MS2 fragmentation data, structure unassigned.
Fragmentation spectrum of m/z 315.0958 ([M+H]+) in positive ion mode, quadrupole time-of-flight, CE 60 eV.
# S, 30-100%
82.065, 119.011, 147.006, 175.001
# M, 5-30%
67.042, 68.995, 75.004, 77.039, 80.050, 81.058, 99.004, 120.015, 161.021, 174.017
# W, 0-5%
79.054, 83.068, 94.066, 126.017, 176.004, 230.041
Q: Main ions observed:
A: 175.001 C7H2F3O2+, 147.006 C6H2F3O+, 119.011 C5H2F3+
Q: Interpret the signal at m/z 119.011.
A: C5H2F3+
Q: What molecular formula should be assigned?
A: C14H13F3N2O3
Q: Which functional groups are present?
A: amide; phenol; benzene ring; aryl fluoride
Q: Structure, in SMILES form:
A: Cc1noc(C)c1C(C)NC(=O)c1cc(F)c(F)c(O)c1F
